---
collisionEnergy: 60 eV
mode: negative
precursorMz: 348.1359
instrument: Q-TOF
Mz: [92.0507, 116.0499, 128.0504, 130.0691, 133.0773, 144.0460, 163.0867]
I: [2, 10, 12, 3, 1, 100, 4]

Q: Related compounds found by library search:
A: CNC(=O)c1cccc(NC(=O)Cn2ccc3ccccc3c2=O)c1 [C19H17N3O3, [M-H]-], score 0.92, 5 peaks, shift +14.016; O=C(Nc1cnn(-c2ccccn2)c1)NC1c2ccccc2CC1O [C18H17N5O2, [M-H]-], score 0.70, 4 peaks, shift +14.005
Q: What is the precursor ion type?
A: [M-H]-
Q: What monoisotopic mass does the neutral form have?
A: 349.1426
Q: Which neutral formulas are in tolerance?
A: C13H25ClN5O2P (-0.8 ppm), C20H19N3O3 (+1.5 ppm), C10H20FN9O2S (-3.7 ppm), C10H26ClFN5O3P (-4.0 ppm), C16H25ClFNO4 (-7.0 ppm); 65 CHNOPSFCl formulas within 10 ppm
Q: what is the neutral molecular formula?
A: C20H19N3O3
Q: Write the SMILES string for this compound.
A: CN(C)C(=O)c1cccc(NC(=O)Cn2c(=O)ccc3ccccc32)c1
